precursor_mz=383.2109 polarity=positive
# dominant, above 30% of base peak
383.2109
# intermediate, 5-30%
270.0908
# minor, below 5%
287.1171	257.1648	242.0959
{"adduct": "[M+H]+", "formula": "C18H30N4O3S", "fragments": "270.0908 C11H16N3O3S+", "smiles": "CCn1cnc(S(=O)(=O)N2CCC(C(=O)NC3CCCCCC3)CC2)c1", "instrument": "Orbitrap ID-X", "collision_energy": "20% (normalized)"}
